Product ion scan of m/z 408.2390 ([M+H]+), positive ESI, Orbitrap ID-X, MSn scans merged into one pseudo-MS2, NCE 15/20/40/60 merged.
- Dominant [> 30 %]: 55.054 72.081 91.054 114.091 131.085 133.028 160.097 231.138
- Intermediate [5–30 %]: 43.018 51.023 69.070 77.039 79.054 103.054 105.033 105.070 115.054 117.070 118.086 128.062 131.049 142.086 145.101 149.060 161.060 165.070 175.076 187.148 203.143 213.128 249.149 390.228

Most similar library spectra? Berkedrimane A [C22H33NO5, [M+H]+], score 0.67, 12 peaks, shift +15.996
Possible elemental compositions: C15H30F5N5O2 (-0.6 ppm), C22H33NO6 (+2.3 ppm), C12H32ClF2N9O2 (-4.5 ppm); 24 CHNOPSFCl formulas within 5 ppm
Which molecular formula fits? C22H33NO6
Which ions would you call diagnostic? 72.081 = valine immonium
Identify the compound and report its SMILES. CC(=O)NC(C(=O)OC1CCC(C)(C)C2CC=C3C(=O)OCC3(O)C12C)C(C)C
Which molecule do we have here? Berkedrimane B
Literature-reported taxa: Penicillium solitum
